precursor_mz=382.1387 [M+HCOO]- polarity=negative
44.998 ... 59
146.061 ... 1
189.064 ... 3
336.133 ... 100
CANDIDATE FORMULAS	C17H18F3N3O (+0.9 ppm), C14H28ClN3S2 (-2.4 ppm), C13H20N7O2P (-3.3 ppm); 24 CHNOPSFCl formulas within 5 ppm
FORMULA	C17H18F3N3O
FRAGMENTS	336.133 C17H17F3N3O-
NEUTRAL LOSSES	CH2O2 (formic acid from the adduct) to 336.133
SMILES	CC(NC(=O)Cn1nc(C(F)(F)F)cc1C1CC1)c1ccccc1
INSTRUMENT	Orbitrap ID-X
COLLISION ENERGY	NCE 20%
